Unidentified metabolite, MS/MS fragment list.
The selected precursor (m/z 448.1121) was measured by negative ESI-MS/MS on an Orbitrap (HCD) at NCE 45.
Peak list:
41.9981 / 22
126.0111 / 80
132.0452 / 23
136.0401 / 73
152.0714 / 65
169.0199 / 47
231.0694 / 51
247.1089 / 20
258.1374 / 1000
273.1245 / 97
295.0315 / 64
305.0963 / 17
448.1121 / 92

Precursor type [M-H]-; M(neutral) = 448.1121 + 1.0073 = 449.1194 Da.
Mass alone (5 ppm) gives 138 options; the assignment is C21H24ClN3O4S, error +3.9 ppm, RDBE 11.
Key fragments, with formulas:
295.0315 C13H12ClN2O2S-, loss of C8H11NO2
152.0714 C8H10NO2-, loss of C13H13ClN2O2S
136.0401 C7H6NO2-, loss of C14H17ClN2O2S
126.0111 C6H5ClN-, loss of C15H18N2O4S
Likely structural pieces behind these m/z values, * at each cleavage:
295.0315 *Nc1ccc(C)c(S(=O)(=O)Nc2ccc(Cl)cc2)c1
152.0714 *C(=O)C1CC(=O)NC(CC)C1
136.0401 *CC1CC(C(*)=O)CC(=O)N1
126.0111 *Nc1ccc(Cl)cc1
Taken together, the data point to CCC1CC(C(=O)Nc2ccc(C)c(S(=O)(=O)Nc3ccc(Cl)cc3)c2)CC(=O)N1 (C21H24ClN3O4S).
